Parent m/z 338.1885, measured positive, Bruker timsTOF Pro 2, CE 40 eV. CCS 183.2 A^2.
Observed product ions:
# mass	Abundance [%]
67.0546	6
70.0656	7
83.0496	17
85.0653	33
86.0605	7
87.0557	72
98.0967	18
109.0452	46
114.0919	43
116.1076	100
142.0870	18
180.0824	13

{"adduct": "[M+H]+", "neutral_mass": "337.1802", "precursor_ion": "C17H25FN3O3+", "fragments": "142.0870 C7H12NO2+; 116.1076 C6H14NO+; 114.0919 C6H12NO+; 109.0452 C7H6F+; 98.0967 C6H12N+; 87.0557 C3H7N2O+; 85.0653 C5H9O+; 83.0496 C5H7O+", "diagnostic_ions": "109.0452 = fluorobenzyl", "formula": "C17H24FN3O3", "rdbe": "7", "groups": "amide, urea, benzene ring, aryl fluoride", "smiles": "CN(CC1CCCO1)C(=O)NCCNC(=O)Cc1ccc(F)cc1"}
